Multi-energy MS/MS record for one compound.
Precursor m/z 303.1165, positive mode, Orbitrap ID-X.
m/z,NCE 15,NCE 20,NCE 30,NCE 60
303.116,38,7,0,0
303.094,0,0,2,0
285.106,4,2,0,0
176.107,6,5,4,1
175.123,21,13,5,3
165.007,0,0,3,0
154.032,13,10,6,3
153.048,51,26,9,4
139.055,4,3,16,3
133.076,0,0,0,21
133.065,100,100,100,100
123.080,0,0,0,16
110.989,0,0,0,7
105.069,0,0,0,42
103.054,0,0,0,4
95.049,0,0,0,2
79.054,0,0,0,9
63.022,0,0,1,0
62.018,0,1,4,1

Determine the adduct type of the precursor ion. [M+H]+. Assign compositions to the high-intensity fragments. 175.123 C11H15N2+; 154.032 C7H8NOS+; 153.048 C7H9N2S+; 133.065 C9H9O+; 105.069 C8H9+. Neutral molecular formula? C16H18N2O2S. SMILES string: Cc1ccc(C(=O)NCCNC(=O)c2cccs2)cc1C.
